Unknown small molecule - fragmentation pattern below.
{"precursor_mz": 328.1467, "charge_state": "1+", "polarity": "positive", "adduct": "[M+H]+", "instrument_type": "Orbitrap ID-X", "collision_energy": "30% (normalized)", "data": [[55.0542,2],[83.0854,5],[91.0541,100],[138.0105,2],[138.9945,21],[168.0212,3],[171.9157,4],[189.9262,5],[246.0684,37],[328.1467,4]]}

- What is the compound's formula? C20H22ClNO
- Give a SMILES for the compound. O=C(c1ccc(Cl)cc1)N(Cc1ccccc1)C1CCCCC1
- What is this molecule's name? FPS-ZM1
